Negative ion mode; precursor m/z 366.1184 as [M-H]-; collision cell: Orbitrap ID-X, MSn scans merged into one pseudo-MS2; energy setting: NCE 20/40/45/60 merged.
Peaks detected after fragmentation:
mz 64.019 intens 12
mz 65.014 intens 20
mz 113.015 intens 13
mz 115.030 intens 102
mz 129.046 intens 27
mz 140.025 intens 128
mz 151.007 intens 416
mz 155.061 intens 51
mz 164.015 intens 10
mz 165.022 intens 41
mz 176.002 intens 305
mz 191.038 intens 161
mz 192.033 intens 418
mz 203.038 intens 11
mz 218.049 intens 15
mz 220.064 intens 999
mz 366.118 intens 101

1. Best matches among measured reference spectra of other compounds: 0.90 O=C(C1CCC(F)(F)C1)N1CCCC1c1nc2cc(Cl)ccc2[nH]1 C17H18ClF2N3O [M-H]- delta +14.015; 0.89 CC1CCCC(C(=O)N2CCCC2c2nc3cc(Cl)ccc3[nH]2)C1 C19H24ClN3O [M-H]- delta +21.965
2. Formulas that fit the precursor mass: C17H20F2N3O2P (-1.2 ppm), C18H20ClF2N3O (-1.7 ppm), C13H17N7O6 (+4.5 ppm); 45 CHNOPSFCl formulas within 5 ppm
3. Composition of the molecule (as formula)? C18H20ClF2N3O
4. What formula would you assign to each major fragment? 220.064 C11H11ClN3-; 192.033 C9H7ClN3-; 191.038 C10H8ClN2-; 176.002 C8H3ClN3-; 155.061 C10H7N2-; 151.007 C7H4ClN2-; 140.025 C8H2N3-; 115.030 C7H3N2-
5. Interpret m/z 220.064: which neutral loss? C7H8F2O
6. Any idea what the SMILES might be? O=C(C1CCC(F)(F)CC1)N1CCCC1c1nc2ccc(Cl)cc2[nH]1
